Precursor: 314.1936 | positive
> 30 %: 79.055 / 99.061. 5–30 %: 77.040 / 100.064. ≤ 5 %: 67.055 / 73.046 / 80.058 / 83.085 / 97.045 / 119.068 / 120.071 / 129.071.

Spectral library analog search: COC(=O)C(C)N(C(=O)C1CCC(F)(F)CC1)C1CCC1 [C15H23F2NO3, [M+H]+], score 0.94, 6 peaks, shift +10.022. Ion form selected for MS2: [M+H-NH3]+. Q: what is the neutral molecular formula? C17H28F2N2O2. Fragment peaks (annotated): 99.061 C6H8F+. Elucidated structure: NC(=O)CN(CCC1CCCCC1)C(=O)C1CCCC(F)(F)C1. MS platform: Bruker timsTOF Pro 2. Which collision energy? 60 eV. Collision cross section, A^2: 182.1.
